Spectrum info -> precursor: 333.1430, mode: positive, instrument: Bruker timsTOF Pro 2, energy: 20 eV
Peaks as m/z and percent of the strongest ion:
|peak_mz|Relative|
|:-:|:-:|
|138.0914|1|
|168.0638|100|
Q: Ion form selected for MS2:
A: [M+H]+
Q: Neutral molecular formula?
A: C15H19F3N2O3
Q: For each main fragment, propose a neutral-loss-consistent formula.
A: 168.0638 C6H9F3NO+
Q: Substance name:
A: N-(5-ethyl-2-hydroxyphenyl)-4-(2,2,2-trifluoroethyl)morpholine-3-carboxamide
Q: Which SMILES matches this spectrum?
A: CCc1ccc(O)c(NC(=O)C2COCCN2CC(F)(F)F)c1
